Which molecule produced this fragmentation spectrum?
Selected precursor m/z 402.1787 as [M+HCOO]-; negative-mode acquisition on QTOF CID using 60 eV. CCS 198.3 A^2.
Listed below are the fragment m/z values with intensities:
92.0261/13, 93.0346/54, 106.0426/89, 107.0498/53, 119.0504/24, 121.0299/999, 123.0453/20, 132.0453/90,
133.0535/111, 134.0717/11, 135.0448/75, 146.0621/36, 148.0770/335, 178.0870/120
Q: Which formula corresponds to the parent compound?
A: C18H23N5O3
Q: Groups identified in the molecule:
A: phenol, urea, benzene ring, morpholine
Q: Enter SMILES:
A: Cc1nc2n(n1)CC(NC(=O)N1CCOC(c3cccc(O)c3)C1)CC2
